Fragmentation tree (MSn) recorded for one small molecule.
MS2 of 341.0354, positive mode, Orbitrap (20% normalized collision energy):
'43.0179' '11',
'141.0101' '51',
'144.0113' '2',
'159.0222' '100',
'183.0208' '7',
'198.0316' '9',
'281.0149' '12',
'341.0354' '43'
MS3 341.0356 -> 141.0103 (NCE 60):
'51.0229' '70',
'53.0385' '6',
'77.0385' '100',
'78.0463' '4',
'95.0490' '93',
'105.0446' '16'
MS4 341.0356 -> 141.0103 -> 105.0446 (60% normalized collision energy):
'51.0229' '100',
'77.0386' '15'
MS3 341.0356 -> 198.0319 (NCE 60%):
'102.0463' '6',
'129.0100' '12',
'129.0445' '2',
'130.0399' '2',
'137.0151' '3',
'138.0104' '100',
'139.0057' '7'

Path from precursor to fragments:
C14H14ClN2O4S+ -(C5H5NO2S)-> C9H9ClNO2+
ADDUCT	[M+H]+
FORMULA	C14H13ClN2O4S
SMILES	O=C(O)CC(NS(=O)(=O)c1cccnc1)c1cccc(Cl)c1
